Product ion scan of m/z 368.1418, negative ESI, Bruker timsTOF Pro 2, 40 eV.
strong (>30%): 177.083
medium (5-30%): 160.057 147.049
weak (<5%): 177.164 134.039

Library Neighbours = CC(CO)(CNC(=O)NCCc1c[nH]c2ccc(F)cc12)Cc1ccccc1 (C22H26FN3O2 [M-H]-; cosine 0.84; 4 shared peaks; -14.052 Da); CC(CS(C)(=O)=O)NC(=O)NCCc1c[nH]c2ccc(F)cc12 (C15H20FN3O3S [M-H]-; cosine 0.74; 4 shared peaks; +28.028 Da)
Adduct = [M-H]-
Formula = C20H20FN3O3
Fragments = 177.083 C10H10FN2-, 160.057 C10H7FN-, 147.049 C9H6FN-
Name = 1-[1-(1,3-dioxaindan-5-yl)ethyl]-3-[2-(5-fluoro-1H-indol-3-yl)ethyl]urea
Smiles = CC(NC(=O)NCCc1c[nH]c2ccc(F)cc12)c1ccc2c(c1)OCO2
